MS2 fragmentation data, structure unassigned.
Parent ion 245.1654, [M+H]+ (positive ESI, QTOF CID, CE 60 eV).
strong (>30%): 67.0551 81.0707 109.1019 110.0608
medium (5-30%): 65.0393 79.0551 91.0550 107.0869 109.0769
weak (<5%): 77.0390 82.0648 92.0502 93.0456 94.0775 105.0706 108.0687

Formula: C15H20N2O
Smiles: Cc1cnccc1NC(=O)C12CCCC1CCC2
